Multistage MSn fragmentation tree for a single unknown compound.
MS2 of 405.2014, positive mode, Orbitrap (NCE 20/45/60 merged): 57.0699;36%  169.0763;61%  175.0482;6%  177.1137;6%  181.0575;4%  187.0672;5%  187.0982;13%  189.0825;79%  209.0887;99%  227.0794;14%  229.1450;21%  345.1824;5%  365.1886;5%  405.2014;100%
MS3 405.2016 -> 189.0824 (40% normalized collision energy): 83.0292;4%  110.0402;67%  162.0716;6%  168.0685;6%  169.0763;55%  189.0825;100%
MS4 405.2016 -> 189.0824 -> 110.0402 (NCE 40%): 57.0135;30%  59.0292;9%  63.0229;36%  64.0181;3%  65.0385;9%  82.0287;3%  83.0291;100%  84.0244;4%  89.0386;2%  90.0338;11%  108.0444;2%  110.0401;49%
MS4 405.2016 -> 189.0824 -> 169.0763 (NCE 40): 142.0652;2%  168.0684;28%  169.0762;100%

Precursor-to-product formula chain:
C20H24F3N6+ -(C9H14F2N4)-> C11H10FN2+ -(C5H5N)-> C6H5FN+
C20H24F3N6+ -(C9H14F2N4)-> C11H10FN2+ -(FH)-> C11H9N2+
{"adduct": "[M+H]+", "formula": "C20H23F3N6", "smiles": "CC(C)(C)c1ccc2nnc(C3CCN(c4ncccc4C(F)(F)F)CC3)n2n1", "name": "2-(4-{6-tert-butyl-[1,2,4]triazolo[4,3-b]pyridazin-3-yl}piperidin-1-yl)-3-(trifluoromethyl)pyridine"}
